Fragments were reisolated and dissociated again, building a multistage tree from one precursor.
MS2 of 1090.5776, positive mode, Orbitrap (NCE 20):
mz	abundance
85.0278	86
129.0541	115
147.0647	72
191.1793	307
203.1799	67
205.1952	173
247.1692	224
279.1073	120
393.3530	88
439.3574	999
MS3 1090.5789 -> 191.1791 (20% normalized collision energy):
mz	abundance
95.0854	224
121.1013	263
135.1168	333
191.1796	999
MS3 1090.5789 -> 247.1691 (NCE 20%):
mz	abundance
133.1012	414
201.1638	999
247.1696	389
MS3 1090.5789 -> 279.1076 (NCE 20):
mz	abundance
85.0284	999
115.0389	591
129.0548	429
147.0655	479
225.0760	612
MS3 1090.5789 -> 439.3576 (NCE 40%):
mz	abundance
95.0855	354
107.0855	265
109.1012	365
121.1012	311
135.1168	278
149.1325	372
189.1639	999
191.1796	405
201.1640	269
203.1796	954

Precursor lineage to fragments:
C53H88NO22+ -(C42H69NO14)-> C11H19O8+
ADDUCT	[M+NH4]+
FORMULA	C53H84O22
SMILES	CC1OC(OC2C(O)COC(OC3C(OC4CCC5(C)C(CCC6(C)C5CC=C5C7CC(C)(C)CCC7(C(=O)OC7OC(CO)C(O)C(O)C7O)CCC56C)C4(C)C)OC(C(=O)O)C(O)C3O)C2O)C(O)C(O)C1O
